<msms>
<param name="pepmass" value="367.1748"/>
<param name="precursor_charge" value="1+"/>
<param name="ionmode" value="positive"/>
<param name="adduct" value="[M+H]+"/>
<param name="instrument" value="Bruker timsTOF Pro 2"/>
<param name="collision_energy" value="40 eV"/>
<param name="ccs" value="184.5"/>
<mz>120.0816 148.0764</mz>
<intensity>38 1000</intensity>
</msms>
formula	C18H21F3N4O
name	N,N-dimethyl-4-{3-[5-(trifluoromethyl)-1H-imidazol-2-yl]piperidine-1-carbonyl}aniline
smiles	CN(C)c1ccc(C(=O)N2CCCC(c3ncc(C(F)(F)F)[nH]3)C2)cc1
